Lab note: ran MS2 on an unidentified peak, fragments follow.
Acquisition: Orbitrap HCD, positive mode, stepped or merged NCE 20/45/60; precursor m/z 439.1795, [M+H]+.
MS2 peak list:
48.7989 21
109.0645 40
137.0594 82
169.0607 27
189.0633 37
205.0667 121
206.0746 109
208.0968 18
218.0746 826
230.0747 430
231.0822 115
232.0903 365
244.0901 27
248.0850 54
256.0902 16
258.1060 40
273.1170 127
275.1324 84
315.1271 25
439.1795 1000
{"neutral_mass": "438.1726", "fragments": "273.1170 C14H17N4S+, 232.0903 C12H14N3S+, 230.0747 C12H12N3S+, 218.0746 C11H12N3S+, 205.0667 C10H11N3S+", "formula": "C23H26N4O3S", "name": "1-{4-[5-(4,5-DIMETHYL-1,3-THIAZOL-2-YL)PYRIDIN-2-YL]PIPERAZIN-1-YL}-2-(4-METHOXYPHENOXY)ETHAN-1-ONE", "smiles": "Cc1nc(-c2ccc(N3CCN(C(=O)COc4ccc(OC)cc4)CC3)nc2)sc1C"}
